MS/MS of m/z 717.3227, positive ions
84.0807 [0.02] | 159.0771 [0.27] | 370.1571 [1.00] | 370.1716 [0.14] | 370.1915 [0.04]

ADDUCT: [2M+Na]+
FORMULA: C18H25N3O2S
GROUPS: sulfone, benzene ring
SMILES: Cc1ccc(C(C)(C)C)cc1S(=O)(=O)Cc1nnc(C2CC2)n1C
INSTRUMENT: Bruker timsTOF Pro 2
COLLISION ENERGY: 60 eV
CCS: 273.3
